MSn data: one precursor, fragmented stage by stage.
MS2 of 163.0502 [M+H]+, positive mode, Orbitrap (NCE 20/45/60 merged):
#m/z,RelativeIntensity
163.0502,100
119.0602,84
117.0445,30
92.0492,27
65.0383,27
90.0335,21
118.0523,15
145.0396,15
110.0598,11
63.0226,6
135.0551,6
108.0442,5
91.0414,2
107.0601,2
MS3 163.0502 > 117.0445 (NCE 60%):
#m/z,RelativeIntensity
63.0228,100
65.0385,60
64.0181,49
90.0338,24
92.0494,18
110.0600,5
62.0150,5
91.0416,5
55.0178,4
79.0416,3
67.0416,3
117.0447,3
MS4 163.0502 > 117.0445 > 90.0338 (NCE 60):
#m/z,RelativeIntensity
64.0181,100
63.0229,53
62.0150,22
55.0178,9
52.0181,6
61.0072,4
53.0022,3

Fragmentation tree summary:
C8H7N2O2+ -(CH2O2)-> C7H5N2+ -(CHN)-> C6H4N+
- Formula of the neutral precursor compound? C8H6N2O2
- Structure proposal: c12cccnc1[nH]cc2C(=O)O
